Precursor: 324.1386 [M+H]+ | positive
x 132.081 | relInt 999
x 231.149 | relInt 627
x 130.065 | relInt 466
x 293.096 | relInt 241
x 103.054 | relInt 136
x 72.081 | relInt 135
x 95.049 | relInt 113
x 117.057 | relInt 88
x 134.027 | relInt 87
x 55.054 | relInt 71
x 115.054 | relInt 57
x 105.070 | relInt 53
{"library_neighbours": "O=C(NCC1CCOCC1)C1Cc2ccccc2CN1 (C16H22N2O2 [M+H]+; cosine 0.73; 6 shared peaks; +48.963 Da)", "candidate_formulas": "C13H15F2N7O (+2.2 ppm), C15H21N3O3S (+3.0 ppm), C11H21N3O8 (-4.8 ppm), C18H17F4N (+5.0 ppm); 21 CHNOPSFCl formulas within 5 ppm", "formula": "C15H21N3O3S", "smiles": "CNS(=O)(=O)N1Cc2ccccc2CC1C(=O)N1CCCC1", "instrument": "Orbitrap ID-X, MSn scans merged into one pseudo-MS2", "collision_energy": "stepped or merged NCE 15/20/40/60"}
